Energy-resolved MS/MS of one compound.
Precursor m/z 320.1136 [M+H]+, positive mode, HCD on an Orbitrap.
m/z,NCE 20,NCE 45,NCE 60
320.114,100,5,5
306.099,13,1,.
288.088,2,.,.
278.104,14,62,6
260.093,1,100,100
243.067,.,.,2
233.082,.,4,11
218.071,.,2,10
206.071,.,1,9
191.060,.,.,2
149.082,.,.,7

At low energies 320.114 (C17H14N5O2+) dominates the spectrum; 260.093 (C15H10N5+) does so at high energies.
- Main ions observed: 306.099 C16H12N5O2+, 278.104 C15H12N5O+, 260.093 C15H10N5+
- Anyone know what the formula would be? C17H13N5O2
- Resolved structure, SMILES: c1cc(-c2nc(C(=O)OC)cc3c2[nH]c2ccccc23)nc(N)n1
